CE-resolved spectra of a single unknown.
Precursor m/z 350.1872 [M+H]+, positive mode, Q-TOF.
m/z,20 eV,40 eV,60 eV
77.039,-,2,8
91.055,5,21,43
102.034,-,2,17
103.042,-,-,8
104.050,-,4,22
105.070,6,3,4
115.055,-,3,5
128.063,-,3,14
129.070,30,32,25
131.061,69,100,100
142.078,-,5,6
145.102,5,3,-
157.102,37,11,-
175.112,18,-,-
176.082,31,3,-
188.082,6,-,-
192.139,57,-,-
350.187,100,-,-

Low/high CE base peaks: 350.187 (C21H24N3O2+) / 131.061 (C8H7N2+).
Which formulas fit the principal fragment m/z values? 192.139 C12H18NO+; 176.082 C9H10N3O+; 175.112 C12H15O+; 157.102 C12H13+; 131.061 C8H7N2+; 129.070 C10H9+; 128.063 C10H8+; 104.050 C7H6N+. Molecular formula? C21H23N3O2. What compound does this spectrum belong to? 2-[(4-cyanophenyl)amino]-N-[(4-phenyloxan-4-yl)methyl]acetamide. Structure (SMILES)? N#Cc1ccc(NCC(=O)NCC2(c3ccccc3)CCOCC2)cc1.
